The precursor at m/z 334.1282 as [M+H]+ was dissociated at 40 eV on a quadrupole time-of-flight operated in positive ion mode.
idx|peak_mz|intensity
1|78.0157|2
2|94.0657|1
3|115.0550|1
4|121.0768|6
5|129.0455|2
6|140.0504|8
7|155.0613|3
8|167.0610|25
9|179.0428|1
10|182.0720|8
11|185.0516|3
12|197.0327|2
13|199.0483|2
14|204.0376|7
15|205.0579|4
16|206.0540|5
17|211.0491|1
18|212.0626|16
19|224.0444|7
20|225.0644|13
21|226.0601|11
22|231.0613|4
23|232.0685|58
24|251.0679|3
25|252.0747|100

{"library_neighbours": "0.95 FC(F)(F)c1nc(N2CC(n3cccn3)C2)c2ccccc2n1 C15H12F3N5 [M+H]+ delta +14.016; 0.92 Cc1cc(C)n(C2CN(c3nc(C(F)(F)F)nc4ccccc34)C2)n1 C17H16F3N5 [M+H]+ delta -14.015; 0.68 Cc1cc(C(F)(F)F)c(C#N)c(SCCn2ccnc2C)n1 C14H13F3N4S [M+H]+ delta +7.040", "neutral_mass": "333.1201", "formula": "C16H14F3N5", "smiles": "Cc1cnn(C2CN(c3nc(C(F)(F)F)nc4ccccc34)C2)c1"}
